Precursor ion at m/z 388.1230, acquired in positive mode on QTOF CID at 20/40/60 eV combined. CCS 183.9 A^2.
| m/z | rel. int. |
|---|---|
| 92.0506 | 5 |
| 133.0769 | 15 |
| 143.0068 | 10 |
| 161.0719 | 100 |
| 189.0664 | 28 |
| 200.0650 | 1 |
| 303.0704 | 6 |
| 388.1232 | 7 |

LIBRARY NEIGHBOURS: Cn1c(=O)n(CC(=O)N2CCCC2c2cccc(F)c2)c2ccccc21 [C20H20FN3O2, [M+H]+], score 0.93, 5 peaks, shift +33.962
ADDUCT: [M+H]+
NEUTRAL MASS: 387.1150
FORMULA: C20H19ClFN3O2
FRAGMENTS: 189.0664 C10H9N2O2+; 143.0068 C7H5ClF+
RDBE: 12
SMILES: Cn1c(=O)n(CC(=O)N(Cc2c(F)cccc2Cl)C2CC2)c2ccccc21
